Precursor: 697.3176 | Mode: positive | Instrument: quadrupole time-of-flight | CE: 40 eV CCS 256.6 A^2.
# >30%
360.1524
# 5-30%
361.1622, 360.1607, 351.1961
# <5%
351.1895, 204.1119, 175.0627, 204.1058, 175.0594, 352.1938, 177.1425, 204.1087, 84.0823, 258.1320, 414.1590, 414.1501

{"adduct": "[2M+Na]+", "formula": "C16H23N3O5", "groups": "carboxylic acid; amide", "smiles": "CCc1n[nH]c(=O)c(CNC(=O)C2CC(C)C(C(=O)O)O2)c1CC"}
